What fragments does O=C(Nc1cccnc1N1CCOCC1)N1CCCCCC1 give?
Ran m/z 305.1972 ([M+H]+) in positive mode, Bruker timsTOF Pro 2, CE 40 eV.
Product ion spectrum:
83.0857 8 C6H11+
98.0969 9 C6H12N+
100.1126 8 C6H14N+
120.0557 33 C6H6N3+
126.0917 14 C7H12NO+
134.0719 12 C7H8N3+
135.0554 2 C7H7N2O+
136.0507 7 C6H6N3O+
162.0667 100 C8H8N3O+
204.0770 3 C10H10N3O2+
206.0927 88 C10H12N3O2+
